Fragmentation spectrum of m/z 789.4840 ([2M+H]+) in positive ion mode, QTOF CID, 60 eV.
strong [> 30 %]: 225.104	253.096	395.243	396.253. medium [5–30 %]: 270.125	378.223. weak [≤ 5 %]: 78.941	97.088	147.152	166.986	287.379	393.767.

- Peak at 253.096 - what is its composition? C15H13N2O2+
- What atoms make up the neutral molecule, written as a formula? C23H30N4O2
- Functional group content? amide; primary amine; benzene ring; pyridine
- Write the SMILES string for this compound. NCC(NC(=O)C(Cc1ccccc1)NC(=O)c1cccnc1)C1CCCCC1
